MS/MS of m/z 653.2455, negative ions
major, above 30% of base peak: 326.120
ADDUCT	[2M-H]-
FORMULA	C19H18FNO3
RDBE	11
INSTRUMENT	Bruker timsTOF Pro 2
COLLISION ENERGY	20 eV
CCS	255.8
